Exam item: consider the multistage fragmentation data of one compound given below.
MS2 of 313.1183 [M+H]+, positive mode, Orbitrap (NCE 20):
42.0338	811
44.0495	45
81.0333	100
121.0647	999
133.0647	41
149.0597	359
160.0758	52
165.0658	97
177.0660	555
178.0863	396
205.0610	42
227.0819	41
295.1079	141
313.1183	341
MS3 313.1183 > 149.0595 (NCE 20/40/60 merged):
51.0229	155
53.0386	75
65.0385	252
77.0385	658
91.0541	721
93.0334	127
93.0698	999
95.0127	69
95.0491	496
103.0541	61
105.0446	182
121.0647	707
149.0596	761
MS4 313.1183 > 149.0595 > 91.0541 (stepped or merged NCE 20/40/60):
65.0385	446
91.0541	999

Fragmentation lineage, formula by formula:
C17H17N2O4+ -(C8H8N2O2)-> C9H9O2+ -(C2H2O2)-> C7H7+
{"formula": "C17H16N2O4", "smiles": "Cc1ccccc1OCC(=O)NCc1cc(-c2ccco2)on1"}
